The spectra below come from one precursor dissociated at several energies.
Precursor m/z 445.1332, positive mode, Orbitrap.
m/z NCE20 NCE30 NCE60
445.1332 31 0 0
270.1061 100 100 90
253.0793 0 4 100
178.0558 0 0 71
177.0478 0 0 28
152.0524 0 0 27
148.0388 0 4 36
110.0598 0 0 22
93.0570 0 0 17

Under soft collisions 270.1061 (C15H16N3S+) leads; under hard collisions 253.0793 (C15H13N2S+) leads.
What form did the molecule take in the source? [M+H]+. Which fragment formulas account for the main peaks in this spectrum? 270.1061 C15H16N3S+; 253.0793 C15H13N2S+; 178.0558 C9H10N2S+; 177.0478 C9H9N2S+; 148.0388 C8H6NO2+; 93.0570 C6H7N+. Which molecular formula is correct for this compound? C24H20N4O3S. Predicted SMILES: Cc1ccc2sc(N(Cc3ccccn3)C(=O)Cn3c(=O)oc4ccccc43)nc2c1C.
